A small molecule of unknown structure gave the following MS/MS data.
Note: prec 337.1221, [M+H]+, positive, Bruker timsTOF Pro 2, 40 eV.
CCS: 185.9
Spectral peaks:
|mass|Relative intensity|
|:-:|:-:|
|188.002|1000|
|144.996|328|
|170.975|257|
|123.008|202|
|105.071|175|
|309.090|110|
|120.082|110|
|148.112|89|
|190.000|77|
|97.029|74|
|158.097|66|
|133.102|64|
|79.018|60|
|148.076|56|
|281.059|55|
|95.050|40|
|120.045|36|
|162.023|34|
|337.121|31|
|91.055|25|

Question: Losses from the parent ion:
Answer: C2H4 (ethylene) to 309.090
Question: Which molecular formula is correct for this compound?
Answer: C16H20N2O4S
Question: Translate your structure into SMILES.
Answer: CCc1ccc(CC)c(NC(=O)c2cc(S(N)(=O)=O)c(C)o2)c1
